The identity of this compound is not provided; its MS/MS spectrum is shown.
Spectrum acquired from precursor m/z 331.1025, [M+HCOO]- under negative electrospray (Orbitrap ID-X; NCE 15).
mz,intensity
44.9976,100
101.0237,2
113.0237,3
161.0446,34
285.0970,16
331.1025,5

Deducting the [M+HCOO]- adduct from the precursor gives 331.1025 - 44.9982 = 286.1043 Da.
Q: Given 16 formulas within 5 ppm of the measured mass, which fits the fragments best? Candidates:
C11H20F2O4S -2.6 ppm, 100%
C13H18O7 -3.3 ppm, 100%
C9H14F4N4O2 -3.5 ppm, 100%
C8H15N8O2P -4.4 ppm, 100%
Equal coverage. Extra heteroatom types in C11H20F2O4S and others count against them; C13H18O7 stands (-3.3 ppm, RDBE 5).
Peak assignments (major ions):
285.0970 C13H17O7-, loss of formic acid from the adduct (CH2O2)
161.0446 C6H9O5-, loss of C8H10O4
44.9976 CHO2-, loss of C13H18O7
Verdict: Methylarbutin, formula C13H18O7, SMILES COc1ccc(OC2OC(CO)C(O)C(O)C2O)cc1.
Classify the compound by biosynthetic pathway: Shikimates and Phenylpropanoids / Phenylpropanoids (C6-C3)
